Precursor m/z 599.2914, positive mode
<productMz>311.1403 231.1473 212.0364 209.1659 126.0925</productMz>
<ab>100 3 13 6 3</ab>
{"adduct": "[2M+Na]+", "formula": "C13H24N2O3S", "precursor_ion": "C26H48N4NaO6S2+", "smiles": "CC1(C)CCN(C(=O)NCC2(CS(C)(=O)=O)CC2)C1", "instrument": "Bruker timsTOF Pro 2", "collision_energy": "60 eV", "ccs": "243.8"}
